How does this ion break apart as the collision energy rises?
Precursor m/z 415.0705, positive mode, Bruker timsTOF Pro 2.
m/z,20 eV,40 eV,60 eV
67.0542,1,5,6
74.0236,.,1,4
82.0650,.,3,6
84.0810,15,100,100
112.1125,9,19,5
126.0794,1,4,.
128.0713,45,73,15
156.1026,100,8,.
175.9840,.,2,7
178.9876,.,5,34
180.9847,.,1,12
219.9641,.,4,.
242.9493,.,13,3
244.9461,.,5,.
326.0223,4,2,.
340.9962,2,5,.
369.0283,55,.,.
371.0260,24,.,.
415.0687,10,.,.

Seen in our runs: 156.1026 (C8H14NO2+) tops the low-energy scan, 84.0810 (C5H10N+) tops the high-energy scan.
Q: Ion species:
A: [M+H]+
Q: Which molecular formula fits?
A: C15H18ClF3N2O4S
Q: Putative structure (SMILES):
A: CCOC(=O)N1CCC(NS(=O)(=O)c2ccc(Cl)cc2C(F)(F)F)CC1
